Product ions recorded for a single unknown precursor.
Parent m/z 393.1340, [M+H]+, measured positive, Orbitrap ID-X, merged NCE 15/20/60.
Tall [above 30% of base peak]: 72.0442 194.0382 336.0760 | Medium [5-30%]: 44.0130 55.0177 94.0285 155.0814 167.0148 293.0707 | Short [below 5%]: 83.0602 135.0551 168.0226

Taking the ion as [M+H]+, the neutral mass is 393.1340 - 1.0073 = 392.1267 Da.
Within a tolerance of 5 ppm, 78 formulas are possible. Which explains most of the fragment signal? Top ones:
C16H20N6O4S +0.1 ppm, 100%
C15H22ClFN4O5 +1.1 ppm, 100%
C14H22FN4O6P +1.6 ppm, 100%
Rather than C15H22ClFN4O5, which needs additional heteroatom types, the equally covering C16H20N6O4S is selected (+0.1 ppm, RDBE 10).
With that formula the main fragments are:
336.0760 C13H14N5O4S+, loss of C3H7N
293.0707 C12H13N4O3S+, loss of C4H8N2O
194.0382 C8H8N3OS+, loss of C8H13N3O3
72.0442 C3H6NO+, loss of C13H15N5O3S
44.0130 CH2NO+, loss of C15H19N5O3S
Pretty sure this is CC(Sc1nnc(-c2ccco2)n1CCC(N)=O)C(=O)NC(=O)NC1CC1 - formula checks out as C16H20N6O4S.
